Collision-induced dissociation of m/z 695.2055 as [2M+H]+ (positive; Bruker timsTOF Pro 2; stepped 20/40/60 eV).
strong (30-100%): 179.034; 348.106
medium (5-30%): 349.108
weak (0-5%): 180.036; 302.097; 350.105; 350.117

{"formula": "C15H16F3NO5", "name": "2-{3-[2-methyl-6-(trifluoromethyl)morpholine-4-carbonyl]phenoxy}acetic acid", "smiles": "CC1CN(C(=O)c2cccc(OCC(=O)O)c2)CC(C(F)(F)F)O1"}
